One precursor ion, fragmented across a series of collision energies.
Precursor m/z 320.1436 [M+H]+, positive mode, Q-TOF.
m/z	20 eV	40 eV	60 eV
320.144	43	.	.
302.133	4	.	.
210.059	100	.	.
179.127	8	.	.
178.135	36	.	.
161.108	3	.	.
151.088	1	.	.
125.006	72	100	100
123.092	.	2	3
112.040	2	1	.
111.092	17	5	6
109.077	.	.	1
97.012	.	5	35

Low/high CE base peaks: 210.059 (C10H12NO2S+) / 125.006 (C6H5OS+).
1. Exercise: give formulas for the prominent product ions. 210.059 C10H12NO2S+; 178.135 C10H16N3+; 125.006 C6H5OS+; 111.092 C6H11N2+; 97.012 C5H5S+
2. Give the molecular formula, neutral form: C16H21N3O2S
3. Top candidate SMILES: c1(C(=O)NC2CCOC2c2c(C)nn(C)c2C)cscc1C
